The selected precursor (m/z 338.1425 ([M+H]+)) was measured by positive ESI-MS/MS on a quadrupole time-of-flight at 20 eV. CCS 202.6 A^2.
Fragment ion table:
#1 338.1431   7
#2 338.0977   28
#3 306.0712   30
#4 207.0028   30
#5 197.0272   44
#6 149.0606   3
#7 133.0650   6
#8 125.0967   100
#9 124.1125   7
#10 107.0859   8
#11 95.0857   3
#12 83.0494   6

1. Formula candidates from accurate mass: C17H23NO4S (+1.3 ppm), C18H16FN5O (+4.0 ppm), C15H20FN5OS (-6.0 ppm), C7H22ClF2N9S (-6.9 ppm); 49 CHNOPSFCl formulas within 10 ppm
2. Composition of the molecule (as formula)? C17H23NO4S
3. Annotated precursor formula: C17H24NO4S+
4. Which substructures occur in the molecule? sulfonamide, benzene ring
5. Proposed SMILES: CC1Cc2cc(S(=O)(=O)NC3C4CCOC4C3(C)C)ccc2O1
